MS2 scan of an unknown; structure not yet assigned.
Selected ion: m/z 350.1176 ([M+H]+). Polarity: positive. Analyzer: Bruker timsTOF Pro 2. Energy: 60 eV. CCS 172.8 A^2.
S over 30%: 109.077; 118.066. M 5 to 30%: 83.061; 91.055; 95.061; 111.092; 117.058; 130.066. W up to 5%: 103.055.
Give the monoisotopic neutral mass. 349.1096. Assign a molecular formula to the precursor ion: C16H20N3O4S+. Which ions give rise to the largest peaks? 130.066 C9H8N+, 118.066 C8H8N+, 117.058 C8H7N+, 111.092 C6H11N2+, 109.077 C6H9N2+, 95.061 C5H7N2+, 91.055 C7H7+, 83.061 C4H7N2+. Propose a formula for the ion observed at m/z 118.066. C8H8N+. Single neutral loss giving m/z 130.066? C7H12N2O4S. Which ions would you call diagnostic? 91.055 = benzyl/tropylium. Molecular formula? C16H19N3O4S. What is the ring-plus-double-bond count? 9. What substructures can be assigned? carboxylic acid; aniline nitrogen; sulfonamide; benzene ring; pyrazole. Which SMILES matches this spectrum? CCc1nn(C)cc1S(=O)(=O)N1CC(CC(=O)O)c2ccccc21.
